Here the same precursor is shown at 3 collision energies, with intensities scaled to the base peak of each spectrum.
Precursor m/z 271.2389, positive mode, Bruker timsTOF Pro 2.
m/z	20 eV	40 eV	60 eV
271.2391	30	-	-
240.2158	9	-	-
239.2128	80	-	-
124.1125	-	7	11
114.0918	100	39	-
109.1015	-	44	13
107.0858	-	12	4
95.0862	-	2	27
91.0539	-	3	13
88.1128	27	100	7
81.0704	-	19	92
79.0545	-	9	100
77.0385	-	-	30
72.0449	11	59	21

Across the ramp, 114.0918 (C6H12NO+) is the base peak at the low end and 79.0545 (C6H7+) at the high end.
Question: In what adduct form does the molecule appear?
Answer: [M+H]+
Question: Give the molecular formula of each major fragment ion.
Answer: 239.2128 C14H27N2O+; 124.1125 C8H14N+; 114.0918 C6H12NO+; 109.1015 C8H13+; 107.0858 C8H11+; 95.0862 C7H11+; 91.0539 C7H7+; 88.1128 C5H14N+
Question: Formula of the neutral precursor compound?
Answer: C15H30N2O2
Question: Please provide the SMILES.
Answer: CCN(C(=O)NCCC1CCC(OC)CC1)C(C)C
